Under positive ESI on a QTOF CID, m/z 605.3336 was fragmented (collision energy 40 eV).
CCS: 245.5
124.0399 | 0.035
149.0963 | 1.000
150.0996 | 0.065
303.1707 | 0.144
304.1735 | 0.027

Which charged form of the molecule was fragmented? [2M+H]+. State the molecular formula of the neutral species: C17H22N2O3. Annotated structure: O(C)c1c(C)cc(CN(C)C(=O)c2c(C)noc2C)cc1C. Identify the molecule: N-[(4-methoxy-3,5-dimethylphenyl)methyl]-N,3,5-trimethyl-1,2-oxazole-4-carboxamide.
